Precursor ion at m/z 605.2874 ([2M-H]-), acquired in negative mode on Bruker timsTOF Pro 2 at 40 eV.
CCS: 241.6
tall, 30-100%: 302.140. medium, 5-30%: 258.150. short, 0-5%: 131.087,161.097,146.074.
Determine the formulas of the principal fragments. 302.140 C17H20NO4-, 258.150 C16H20NO2-. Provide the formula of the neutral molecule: C17H21NO4. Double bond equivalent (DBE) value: 8. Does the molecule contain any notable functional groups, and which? carboxylic acid, amide, methoxy, benzene ring, pyrrolidine. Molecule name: 1-[1-(3-methoxy-4-methylphenyl)cyclopropanecarbonyl]pyrrolidine-3-carboxylic acid. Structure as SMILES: COc1cc(C2(C(=O)N3CCC(C(=O)O)C3)CC2)ccc1C.
